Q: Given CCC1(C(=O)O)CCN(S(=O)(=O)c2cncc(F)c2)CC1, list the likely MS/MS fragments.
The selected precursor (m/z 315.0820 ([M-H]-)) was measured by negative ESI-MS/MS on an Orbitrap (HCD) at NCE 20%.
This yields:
Large, >30% | 271.0916, 315.0815
Medium, 5-30% | 159.9867
Small, <5% | 174.9979
